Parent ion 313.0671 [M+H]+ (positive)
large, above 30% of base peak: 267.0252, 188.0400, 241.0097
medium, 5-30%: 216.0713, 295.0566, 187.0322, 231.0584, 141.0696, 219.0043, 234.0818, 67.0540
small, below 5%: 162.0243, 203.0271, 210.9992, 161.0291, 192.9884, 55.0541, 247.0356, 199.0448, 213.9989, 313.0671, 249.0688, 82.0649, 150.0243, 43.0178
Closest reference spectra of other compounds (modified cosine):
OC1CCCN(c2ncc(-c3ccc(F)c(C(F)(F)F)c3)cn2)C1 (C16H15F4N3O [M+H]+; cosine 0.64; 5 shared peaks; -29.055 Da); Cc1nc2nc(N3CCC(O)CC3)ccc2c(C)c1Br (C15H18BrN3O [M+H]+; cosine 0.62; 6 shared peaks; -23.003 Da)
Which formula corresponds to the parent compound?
C13H16N2O3S2
Interpreted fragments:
295.0566 C13H15N2O2S2+; 267.0252 C11H11N2O2S2+; 241.0097 C9H9N2O2S2+; 234.0818 C12H14N2OS+; 231.0584 C12H11N2OS+; 219.0043 C10H7N2S2+; 216.0713 C12H12N2S+; 187.0322 C10H7N2S+
Neutral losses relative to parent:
H2O (water) to 295.0566
Which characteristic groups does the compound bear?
sulfone; alcohol; benzene ring; piperidine; thiazole
Inferred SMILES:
CS(=O)(=O)c1cccc2sc(N3CCCC(O)C3)nc12
Instrument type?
Orbitrap ID-X
CE:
NCE 60%
